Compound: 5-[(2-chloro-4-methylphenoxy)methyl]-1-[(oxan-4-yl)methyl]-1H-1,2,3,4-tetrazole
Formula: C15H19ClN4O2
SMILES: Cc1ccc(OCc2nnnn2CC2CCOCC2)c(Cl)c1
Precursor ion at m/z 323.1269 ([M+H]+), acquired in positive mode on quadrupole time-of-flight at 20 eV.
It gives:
- tall (> 30 %): 99.0812 / 323.1280
- medium (5–30 %): 81.0708 / 225.0545
- short (≤ 5 %): 155.0264 / 182.0377
CCS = 176.8
